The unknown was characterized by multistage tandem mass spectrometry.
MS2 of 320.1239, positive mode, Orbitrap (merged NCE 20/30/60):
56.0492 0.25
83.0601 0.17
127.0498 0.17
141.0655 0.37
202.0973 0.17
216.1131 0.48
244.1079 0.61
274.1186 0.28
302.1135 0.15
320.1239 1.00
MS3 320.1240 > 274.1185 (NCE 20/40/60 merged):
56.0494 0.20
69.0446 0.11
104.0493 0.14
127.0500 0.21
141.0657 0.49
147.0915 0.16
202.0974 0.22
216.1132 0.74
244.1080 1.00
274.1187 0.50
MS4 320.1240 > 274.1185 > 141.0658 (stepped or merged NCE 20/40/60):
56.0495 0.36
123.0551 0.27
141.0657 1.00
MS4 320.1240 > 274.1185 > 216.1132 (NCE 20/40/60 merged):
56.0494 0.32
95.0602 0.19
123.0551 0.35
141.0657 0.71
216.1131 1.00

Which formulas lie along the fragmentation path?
C15H18N3O5+ -(CH2O2)-> C14H16N3O3+ -(C2H2O2)-> C12H14N3O+
Q: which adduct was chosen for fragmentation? [M+H]+
Which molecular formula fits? C15H17N3O5
Compound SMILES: Cc1c(NC(=O)COCC(=O)O)c(=O)n(-c2ccccc2)n1C
